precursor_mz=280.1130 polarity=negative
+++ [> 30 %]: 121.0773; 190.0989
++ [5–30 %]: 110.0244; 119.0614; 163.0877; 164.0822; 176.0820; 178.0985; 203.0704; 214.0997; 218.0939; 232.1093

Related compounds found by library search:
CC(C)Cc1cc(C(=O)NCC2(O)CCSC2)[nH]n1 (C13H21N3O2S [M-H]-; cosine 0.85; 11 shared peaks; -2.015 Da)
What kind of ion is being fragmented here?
[M-H]-
Determine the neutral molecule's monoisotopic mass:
281.1198
Formula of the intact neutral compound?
C13H19N3O2S
Key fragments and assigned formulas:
232.1093 C12H14N3O2-, 218.0939 C11H12N3O2-, 190.0989 C10H12N3O-, 176.0820 C9H10N3O-, 164.0822 C8H10N3O-, 163.0877 C9H11N2O-, 121.0773 C7H9N2-, 119.0614 C7H7N2-
What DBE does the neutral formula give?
6
Best-matching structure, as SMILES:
O=C(NCC1(O)CCSC1)c1[nH]nc2c1CCCC2
Instrument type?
Bruker timsTOF Pro 2
Collision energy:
40 eV
CCS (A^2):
170.3
